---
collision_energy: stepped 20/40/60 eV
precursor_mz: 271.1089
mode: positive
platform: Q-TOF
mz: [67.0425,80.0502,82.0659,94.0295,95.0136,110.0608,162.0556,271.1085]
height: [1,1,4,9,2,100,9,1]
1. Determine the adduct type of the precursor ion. [M+H]+
2. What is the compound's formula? C15H14N2O3
3. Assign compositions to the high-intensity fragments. 162.0556 C9H8NO2+, 110.0608 C6H8NO+, 94.0295 C5H4NO+
4. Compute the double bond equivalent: 10
5. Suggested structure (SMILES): Cc1ccc(OCc2nc(-c3ccco3)oc2C)cn1
6. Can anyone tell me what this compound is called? 5-{[2-(furan-2-yl)-5-methyl-1,3-oxazol-4-yl]methoxy}-2-methylpyridine
